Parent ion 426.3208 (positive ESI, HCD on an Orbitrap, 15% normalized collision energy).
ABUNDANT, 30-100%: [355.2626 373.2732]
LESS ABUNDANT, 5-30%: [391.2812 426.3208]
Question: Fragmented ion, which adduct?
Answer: [M+NH4]+
Question: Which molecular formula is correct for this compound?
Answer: C24H40O5
Question: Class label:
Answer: Bile acids, alcohols and derivatives
Question: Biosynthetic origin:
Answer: Terpenoids / Steroids / Cholane steroids
Question: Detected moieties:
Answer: carboxylic acid; alcohol; steroid-type tetracycle
Question: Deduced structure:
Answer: CC(CCC(=O)O)C1CCC2C3C(O)CC4CC(O)CCC4(C)C3CC(O)C12C
Question: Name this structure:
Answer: cholic acid
Question: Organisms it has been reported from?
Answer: Homo sapiens, Caenorhabditis elegans
